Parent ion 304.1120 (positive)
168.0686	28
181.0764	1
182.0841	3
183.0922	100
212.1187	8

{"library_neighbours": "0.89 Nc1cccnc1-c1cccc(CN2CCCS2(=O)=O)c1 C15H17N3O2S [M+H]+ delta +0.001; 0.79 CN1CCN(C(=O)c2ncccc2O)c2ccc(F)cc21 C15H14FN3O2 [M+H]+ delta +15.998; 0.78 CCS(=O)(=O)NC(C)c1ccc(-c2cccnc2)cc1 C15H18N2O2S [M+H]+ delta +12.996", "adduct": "[M+H]+", "candidate_formulas": "C8H17N9S2 (-0.4 ppm), C15H17N3O2S (+1.9 ppm), C12H16ClF2N5 (-5.0 ppm), C9H17ClF3N5O (-8.7 ppm); 45 CHNOPSFCl formulas within 10 ppm", "formula": "C15H17N3O2S", "fragments": "212.1187 C13H14N3+, 183.0922 C12H11N2+, 182.0841 C12H10N2+, 168.0686 C11H8N2+", "smiles": "Nc1ncccc1-c1cccc(CN2CCCS2(=O)=O)c1", "name": "2-{[3-(2-aminopyridin-3-yl)phenyl]methyl}-1lambda6,2-thiazolidine-1,1-dione", "instrument": "Bruker timsTOF Pro 2", "collision_energy": "40 eV", "ccs": "166.8"}
